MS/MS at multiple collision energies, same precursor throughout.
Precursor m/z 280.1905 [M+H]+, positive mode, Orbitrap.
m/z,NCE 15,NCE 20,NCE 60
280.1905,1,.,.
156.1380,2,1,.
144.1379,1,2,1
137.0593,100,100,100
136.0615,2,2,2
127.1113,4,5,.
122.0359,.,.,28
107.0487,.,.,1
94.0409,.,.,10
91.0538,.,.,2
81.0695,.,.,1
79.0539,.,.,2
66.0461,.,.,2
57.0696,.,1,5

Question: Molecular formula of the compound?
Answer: C16H25NO3
Question: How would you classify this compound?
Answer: Benzenoids / Phenols
Question: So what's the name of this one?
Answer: N-vanillyloctanamide
Question: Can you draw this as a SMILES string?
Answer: CCCCCCCC(=O)NCc1ccc(O)c(OC)c1
Question: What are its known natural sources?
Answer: Capsicum annuum
